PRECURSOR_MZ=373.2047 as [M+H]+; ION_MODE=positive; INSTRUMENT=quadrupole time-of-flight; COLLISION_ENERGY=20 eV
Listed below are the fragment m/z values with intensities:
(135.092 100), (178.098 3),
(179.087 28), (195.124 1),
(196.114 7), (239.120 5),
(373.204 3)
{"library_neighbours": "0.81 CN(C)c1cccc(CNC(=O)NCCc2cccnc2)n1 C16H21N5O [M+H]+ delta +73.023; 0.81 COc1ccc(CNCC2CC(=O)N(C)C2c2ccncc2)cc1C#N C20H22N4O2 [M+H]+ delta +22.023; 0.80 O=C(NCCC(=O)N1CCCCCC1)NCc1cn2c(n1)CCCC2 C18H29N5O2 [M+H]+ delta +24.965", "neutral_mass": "372.1962", "candidate_formulas": "C20H25FN4O2 (+3.4 ppm), C16H30F2O7 (+3.9 ppm), C13H30F2N6S2 (+8.8 ppm); 61 CHNOPSFCl formulas within 10 ppm", "formula": "C20H25FN4O2", "fragments": "239.120 C12H16FN2O2+, 196.114 C11H15FNO+, 179.087 C11H12FO+", "smiles": "Cn1ncc2c1CCCC2NC(=O)NC(c1ccc(F)cc1)C1CCCO1", "name": "1-[(4-fluorophenyl)(oxolan-2-yl)methyl]-3-(1-methyl-4,5,6,7-tetrahydro-1H-indazol-4-yl)urea"}
